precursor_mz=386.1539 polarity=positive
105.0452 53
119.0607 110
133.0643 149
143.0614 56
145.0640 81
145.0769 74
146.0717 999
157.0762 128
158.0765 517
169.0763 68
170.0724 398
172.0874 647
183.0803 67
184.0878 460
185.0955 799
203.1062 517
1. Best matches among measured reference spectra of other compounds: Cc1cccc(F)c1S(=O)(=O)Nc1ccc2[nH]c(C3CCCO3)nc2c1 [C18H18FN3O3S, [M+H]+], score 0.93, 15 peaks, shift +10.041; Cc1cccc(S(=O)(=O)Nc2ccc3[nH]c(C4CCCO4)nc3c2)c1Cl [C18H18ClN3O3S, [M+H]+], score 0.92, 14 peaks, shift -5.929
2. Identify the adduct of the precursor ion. [M+H]+
3. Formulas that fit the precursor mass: C20H23N3O3S (+1.6 ppm), C18H25F2N3S2 (+2.1 ppm), C20H26ClF2NS (+6.1 ppm), C17H19N7O4 (-8.4 ppm); 103 CHNOPSFCl formulas within 10 ppm
4. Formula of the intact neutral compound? C20H23N3O3S
5. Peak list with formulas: 184.0878 C11H10N3+; 172.0874 C10H10N3+; 170.0724 C10H8N3+; 157.0762 C10H9N2+; 146.0717 C8H8N3+
6. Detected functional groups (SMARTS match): aniline nitrogen, sulfonamide, benzene ring, imidazole
7. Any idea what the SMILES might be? Cc1cc(C)c(S(=O)(=O)Nc2ccc3[nH]c(C4CCCO4)nc3c2)c(C)c1
8. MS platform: Bruker timsTOF Pro 2
9. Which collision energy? 60 eV
10. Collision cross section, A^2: 200.3
